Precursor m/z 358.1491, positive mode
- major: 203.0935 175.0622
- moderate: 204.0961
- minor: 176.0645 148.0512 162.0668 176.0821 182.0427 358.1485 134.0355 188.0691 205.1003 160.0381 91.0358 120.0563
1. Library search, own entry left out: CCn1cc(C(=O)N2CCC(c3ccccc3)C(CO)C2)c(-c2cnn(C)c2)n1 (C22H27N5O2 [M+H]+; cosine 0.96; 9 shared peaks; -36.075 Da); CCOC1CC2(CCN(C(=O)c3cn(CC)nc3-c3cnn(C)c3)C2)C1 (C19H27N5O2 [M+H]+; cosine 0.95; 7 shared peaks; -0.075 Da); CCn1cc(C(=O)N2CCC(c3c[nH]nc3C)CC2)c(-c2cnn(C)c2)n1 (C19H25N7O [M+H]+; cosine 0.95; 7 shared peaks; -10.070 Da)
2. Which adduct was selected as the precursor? [M+H]+
3. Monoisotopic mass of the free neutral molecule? 357.1413
4. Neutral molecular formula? C15H18F3N5O2
5. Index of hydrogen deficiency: 8
6. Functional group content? amide; alcohol; pyrrolidine; pyrazole; trifluoromethyl
7. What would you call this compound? 1-{1-ethyl-1'-methyl-1H,1'H-[3,4'-bipyrazole]-4-carbonyl}-3-(trifluoromethyl)pyrrolidin-3-ol
8. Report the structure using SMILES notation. CCn1cc(C(=O)N2CCC(O)(C(F)(F)F)C2)c(-c2cnn(C)c2)n1
9. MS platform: Bruker timsTOF Pro 2
10. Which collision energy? 40 eV
11. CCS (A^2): 185.9
